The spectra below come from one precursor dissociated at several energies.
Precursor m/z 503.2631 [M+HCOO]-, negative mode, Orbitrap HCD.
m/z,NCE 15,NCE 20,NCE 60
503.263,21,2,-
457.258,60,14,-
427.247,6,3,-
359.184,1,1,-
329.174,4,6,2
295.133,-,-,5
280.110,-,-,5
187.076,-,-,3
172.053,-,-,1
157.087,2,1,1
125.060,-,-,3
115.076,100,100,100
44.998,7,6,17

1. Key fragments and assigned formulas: 457.258 C27H37O6-; 115.076 C6H11O2-; 44.998 CHO2-
2. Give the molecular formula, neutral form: C27H38O6
3. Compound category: Pregnane steroids
4. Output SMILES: CC(C)(C)CC(=O)OCC(=O)C1(O)CCC2C3CCC4=CC(=O)C=CC4(C)C3C(O)CC21C
5. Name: prednisolone tebutate
